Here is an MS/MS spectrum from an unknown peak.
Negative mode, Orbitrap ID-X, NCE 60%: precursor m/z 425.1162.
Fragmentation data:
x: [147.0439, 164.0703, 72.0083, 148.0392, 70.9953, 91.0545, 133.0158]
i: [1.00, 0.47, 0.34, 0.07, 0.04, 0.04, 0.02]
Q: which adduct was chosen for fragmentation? [M-H]-. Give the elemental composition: C22H22N2O5S. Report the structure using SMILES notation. COc1cccc(-c2nc(CC(=O)NC(Cc3ccccc3)C(=O)O)cs2)c1OC.
